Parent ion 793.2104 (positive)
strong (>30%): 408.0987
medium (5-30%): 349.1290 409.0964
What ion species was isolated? [2M+Na]+. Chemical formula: C24H16FNO3. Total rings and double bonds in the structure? 17. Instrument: Bruker timsTOF Pro 2. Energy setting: 60 eV. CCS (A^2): 270.1.
